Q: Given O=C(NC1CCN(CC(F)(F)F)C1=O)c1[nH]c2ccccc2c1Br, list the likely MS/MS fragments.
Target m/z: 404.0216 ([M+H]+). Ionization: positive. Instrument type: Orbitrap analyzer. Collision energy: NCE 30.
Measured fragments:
S above 30% of base peak:
221.955
M 5-30%:
181.058	209.053
W below 5%:
166.047	195.976
